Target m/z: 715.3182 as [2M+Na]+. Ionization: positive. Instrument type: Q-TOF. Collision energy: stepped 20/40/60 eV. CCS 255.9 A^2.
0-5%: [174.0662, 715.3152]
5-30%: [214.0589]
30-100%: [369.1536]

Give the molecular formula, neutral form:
C17H22N4O4
Assign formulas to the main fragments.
369.1536 C17H22N4NaO4+
Molecular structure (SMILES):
COCC1(C(=O)O)CCCN(C(=O)c2cnn3c(C)cc(C)nc23)C1
